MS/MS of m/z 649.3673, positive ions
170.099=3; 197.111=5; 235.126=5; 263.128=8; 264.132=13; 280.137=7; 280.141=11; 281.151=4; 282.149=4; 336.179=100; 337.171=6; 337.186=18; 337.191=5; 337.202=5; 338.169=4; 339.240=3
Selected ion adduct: [2M+Na]+
Exact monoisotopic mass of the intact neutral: 313.1903
Identify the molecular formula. C17H23N5O
SMILES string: CNC(=O)CC(C)NCc1nnn(-c2ccccc2)c1C1CC1
Instrument: Bruker timsTOF Pro 2
Which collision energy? 60 eV
Collision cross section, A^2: 250.3
